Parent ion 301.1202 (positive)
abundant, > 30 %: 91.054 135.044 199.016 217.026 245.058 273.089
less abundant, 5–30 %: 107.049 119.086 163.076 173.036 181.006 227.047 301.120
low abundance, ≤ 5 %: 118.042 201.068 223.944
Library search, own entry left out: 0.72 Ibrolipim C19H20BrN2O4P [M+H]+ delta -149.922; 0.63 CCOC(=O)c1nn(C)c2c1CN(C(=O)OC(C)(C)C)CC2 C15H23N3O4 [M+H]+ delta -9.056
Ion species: [M+H]+
What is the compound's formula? C14H21O5P
Groups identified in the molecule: ester, benzene ring
What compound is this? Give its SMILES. CCOC(=O)c1ccc(CP(=O)(OCC)OCC)cc1
Instrument: Orbitrap ID-X
Which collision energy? merged NCE 20/30/60
